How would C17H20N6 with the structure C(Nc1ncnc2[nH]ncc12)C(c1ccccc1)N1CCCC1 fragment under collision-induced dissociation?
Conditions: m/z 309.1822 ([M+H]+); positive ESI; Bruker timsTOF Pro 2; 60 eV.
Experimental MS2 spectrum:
m/z 77.0385 I 62 C6H5+
m/z 91.0544 I 29 C7H7+
m/z 103.0543 I 100 C8H7+
m/z 118.0656 I 44 C8H8N+
m/z 119.0357 I 62 C5H3N4+
m/z 119.0731 I 33 C8H9N+
m/z 120.0808 I 44 C8H10N+
m/z 136.0619 I 26 C5H6N5+
Ion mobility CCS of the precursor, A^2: 172.6
